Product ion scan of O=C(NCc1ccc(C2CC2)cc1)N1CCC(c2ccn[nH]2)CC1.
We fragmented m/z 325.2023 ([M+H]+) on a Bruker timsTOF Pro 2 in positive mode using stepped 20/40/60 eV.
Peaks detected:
81.046:4[C4H5N2+] 91.055:18[C7H7+] 95.062:3[C5H7N2+] 115.055:6[C9H7+] 116.063:11[C9H8+] 129.070:4[C10H9+] 131.086:100[C10H11+] 135.092:12[C8H11N2+] 150.103:5[C8H12N3+] 152.119:8[C8H14N3+] 178.098:15[C9H12N3O+] 325.203:4[C19H25N4O+]
